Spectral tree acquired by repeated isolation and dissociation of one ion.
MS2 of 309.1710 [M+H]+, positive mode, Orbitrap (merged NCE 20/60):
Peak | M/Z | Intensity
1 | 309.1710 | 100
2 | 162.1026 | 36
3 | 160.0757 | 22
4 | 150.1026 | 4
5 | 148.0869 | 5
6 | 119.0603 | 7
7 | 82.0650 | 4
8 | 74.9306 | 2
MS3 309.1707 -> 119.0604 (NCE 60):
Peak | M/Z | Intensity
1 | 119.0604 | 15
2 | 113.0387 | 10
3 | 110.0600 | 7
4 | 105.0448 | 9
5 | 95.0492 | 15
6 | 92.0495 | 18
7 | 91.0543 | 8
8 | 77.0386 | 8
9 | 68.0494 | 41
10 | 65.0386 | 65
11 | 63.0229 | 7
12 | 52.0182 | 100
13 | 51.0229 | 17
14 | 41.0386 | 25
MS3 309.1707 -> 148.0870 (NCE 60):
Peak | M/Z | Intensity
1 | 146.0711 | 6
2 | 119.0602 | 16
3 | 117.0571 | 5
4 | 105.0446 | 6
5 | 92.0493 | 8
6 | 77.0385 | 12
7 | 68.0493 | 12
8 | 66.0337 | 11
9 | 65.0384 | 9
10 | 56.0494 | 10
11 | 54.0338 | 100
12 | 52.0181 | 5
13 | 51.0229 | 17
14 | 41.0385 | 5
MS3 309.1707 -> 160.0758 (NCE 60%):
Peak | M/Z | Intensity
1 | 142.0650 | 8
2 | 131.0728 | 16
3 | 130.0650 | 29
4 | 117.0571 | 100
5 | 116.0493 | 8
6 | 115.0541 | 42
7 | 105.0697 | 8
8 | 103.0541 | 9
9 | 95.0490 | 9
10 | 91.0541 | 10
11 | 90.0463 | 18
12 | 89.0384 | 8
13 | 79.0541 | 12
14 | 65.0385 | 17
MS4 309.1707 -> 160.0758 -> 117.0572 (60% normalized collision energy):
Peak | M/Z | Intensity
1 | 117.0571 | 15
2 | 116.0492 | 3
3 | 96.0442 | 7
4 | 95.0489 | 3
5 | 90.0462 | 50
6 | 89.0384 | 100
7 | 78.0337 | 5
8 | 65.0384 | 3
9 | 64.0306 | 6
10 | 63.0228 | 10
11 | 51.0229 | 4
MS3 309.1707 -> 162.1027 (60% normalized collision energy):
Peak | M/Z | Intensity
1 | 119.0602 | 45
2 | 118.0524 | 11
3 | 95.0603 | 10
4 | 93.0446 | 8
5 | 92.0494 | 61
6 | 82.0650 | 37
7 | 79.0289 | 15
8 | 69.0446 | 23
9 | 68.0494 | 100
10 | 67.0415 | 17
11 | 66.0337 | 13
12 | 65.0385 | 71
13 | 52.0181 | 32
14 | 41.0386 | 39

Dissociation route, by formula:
C18H21N4O+ -(C11H14N2O)-> C7H7N2+
C18H21N4O+ -(C10H11NO)-> C8H10N3+
C18H21N4O+ -(C8H11N3)-> C10H10NO+ -(C2H3O)-> C8H7N+
C18H21N4O+ -(C9H9NO)-> C9H12N3+
Q: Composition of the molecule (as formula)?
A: C18H20N4O
Q: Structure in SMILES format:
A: O=c1cccc2n1CC1CC2CN(c2ccnc(C3CC3)n2)C1
